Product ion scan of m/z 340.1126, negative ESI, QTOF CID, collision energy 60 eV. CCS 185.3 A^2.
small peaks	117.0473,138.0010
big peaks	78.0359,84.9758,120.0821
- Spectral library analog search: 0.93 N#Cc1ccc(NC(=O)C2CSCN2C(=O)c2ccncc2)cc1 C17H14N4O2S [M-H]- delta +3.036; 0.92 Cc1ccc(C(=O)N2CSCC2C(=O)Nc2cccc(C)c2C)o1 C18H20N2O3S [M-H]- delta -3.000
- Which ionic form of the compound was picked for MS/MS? [M-H]-
- Best-fit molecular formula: C18H19N3O2S
- Product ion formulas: 120.0821 C8H10N-; 117.0473 C7H5N2-; 84.9758 C3HOS-; 78.0359 C5H4N-
- Identify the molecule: N-(3,4-dimethylphenyl)-3-(pyridine-3-carbonyl)-1,3-thiazolidine-4-carboxamide
- Molecular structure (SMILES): Cc1ccc(NC(=O)C2CSCN2C(=O)c2cccnc2)cc1C
